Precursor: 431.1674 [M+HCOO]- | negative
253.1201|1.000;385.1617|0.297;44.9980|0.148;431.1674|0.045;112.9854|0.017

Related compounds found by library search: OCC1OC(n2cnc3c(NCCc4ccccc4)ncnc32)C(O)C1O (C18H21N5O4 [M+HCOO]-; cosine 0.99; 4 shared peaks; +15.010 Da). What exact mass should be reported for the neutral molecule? 386.1703. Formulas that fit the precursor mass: C16H24F2N6OS (-2.2 ppm), C18H22N6O4 (-2.7 ppm), C18H27F5OS (-2.8 ppm), C19H31O4PS (+2.9 ppm), C18H33ClF2S2 (+3.0 ppm); 48 CHNOPSFCl formulas within 5 ppm. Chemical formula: C18H22N6O4. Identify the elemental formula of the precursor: C19H23N6O6-. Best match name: APNEA. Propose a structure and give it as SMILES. Nc1ccc(CCNc2ncnc3c2ncn3C2OC(CO)C(O)C2O)cc1. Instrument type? Orbitrap ID-X. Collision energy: NCE 15%.
